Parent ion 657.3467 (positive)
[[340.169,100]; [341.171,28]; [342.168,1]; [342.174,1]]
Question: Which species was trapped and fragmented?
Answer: [2M+Na]+
Question: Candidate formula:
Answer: C19H24FNO2
Question: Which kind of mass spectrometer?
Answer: Bruker timsTOF Pro 2
Question: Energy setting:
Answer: 40 eV
Question: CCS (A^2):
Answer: 244.1
